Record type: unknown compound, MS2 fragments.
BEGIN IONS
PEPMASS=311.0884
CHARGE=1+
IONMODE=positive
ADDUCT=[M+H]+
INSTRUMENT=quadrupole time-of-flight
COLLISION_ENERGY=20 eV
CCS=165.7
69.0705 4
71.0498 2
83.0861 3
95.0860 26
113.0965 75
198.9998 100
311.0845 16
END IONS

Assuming [M+H]+, what neutral mass results? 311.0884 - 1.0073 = 310.0811 Da.
formula_candidates=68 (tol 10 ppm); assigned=C14H18N2O2S2; error=+0.5 ppm; rdbe=7
Observed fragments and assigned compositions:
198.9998 C7H7N2OS2+, loss of C7H12O
113.0965 C7H13O+, loss of C7H6N2OS2
95.0860 C7H11+, loss of C7H8N2O2S2
69.0705 C5H9+, loss of C9H10N2O2S2
Product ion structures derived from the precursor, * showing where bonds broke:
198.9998 *Sc1nc2ccsc2c(=O)n1C
113.0965 *C(C)C1CCOCC1
The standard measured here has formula C14H18N2O2S2 and structure CC(Sc1nc2ccsc2c(=O)n1C)C1CCOCC1.
